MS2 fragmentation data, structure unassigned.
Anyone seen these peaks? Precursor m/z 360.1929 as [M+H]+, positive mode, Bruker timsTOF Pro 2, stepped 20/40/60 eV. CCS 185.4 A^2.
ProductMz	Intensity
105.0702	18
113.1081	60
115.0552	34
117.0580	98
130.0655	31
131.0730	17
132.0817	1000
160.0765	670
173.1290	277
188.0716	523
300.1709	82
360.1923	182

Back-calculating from [M+H]+, 360.1929 - 1.0073 yields a neutral mass of 359.1856 Da.
There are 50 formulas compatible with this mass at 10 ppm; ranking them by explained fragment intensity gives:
C19H25N3O4 +3.1 ppm, 100%
C19H26ClN5 -5.7 ppm, 87%
C17H22FN7O -3.8 ppm, 81%
C13H26N7O3P +6.0 ppm, 81%
C14H23F2N7O2 -7.0 ppm, 81%
C19H25N3O4 accounts for m/z 173.1290 as C8H17N2O2+, something the runner-up C19H26ClN5 cannot do.
Chosen: C19H25N3O4. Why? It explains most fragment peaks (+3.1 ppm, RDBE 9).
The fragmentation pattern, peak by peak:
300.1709 C17H22N3O2+, loss of acetic acid (C2H4O2)
188.0716 C11H10NO2+, loss of C8H16N2O2
173.1290 C8H17N2O2+, loss of C11H9NO2
160.0765 C10H10NO+, loss of C9H16N2O3
132.0817 C9H10N+, loss of C10H16N2O4
130.0655 C9H8N+, loss of C10H18N2O4
117.0580 C8H7N+, loss of C11H19N2O4
115.0552 C9H7+, loss of C10H19N3O4
113.1081 C6H13N2+, loss of C13H13NO4
So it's C1CN(C(C)CC(=O)O)CCN1C(=O)CN1C(=O)CCc2ccccc21, which fits C19H25N3O4.
